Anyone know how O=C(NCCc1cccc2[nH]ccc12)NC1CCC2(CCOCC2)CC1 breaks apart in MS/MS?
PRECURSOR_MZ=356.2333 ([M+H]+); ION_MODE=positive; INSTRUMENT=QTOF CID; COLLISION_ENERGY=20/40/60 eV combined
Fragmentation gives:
109.1017  22 [C8H13+], 115.0545  29 [C9H7+], 117.0703  92, 127.0547  31 [C10H7+], 143.0735  52 [C10H9N+], 144.0814  1000 [C10H10N+], 161.1081  274 [C10H13N2+], 170.1545  101 [C10H20NO+], 356.2335  98 [C21H30N3O2+]
Collision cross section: 190.9
